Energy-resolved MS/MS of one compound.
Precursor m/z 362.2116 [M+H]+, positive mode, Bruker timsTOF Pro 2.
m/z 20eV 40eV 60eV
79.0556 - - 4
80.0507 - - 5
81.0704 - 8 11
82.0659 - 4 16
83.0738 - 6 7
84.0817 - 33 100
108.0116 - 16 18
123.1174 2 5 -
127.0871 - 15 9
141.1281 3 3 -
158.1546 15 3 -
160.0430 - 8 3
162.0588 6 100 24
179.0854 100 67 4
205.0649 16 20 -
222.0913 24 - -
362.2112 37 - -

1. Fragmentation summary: 162.0588 C6H12NO2S+, 158.1546 C9H20NO+, 127.0871 C6H11N2O+, 108.0116 C2H6NO2S+, 84.0817 C5H10N+, 82.0659 C5H8N+, 81.0704 C6H9+
2. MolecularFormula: C16H31N3O4S
3. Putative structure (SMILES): CC(C)CC1CC(NC(=O)NCC2CCN(S(C)(=O)=O)C2)CCO1
